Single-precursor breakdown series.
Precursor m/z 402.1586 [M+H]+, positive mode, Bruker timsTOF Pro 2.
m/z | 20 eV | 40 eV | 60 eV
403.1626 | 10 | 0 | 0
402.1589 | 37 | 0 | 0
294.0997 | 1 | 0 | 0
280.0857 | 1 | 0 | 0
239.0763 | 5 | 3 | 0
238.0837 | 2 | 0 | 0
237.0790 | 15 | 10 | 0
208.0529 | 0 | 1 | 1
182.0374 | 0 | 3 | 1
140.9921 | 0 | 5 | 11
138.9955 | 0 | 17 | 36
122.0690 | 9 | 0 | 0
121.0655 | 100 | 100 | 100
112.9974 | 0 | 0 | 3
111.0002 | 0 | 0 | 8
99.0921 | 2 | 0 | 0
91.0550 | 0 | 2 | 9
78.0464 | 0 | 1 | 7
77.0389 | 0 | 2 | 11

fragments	237.0790 C12H14ClN2O+, 138.9955 C7H4ClO+, 121.0655 C8H9O+, 77.0389 C6H5+
formula	C21H24ClN3O3
smiles	COc1ccc(CNC(=O)CN2CCN(C(=O)c3ccccc3Cl)CC2)cc1
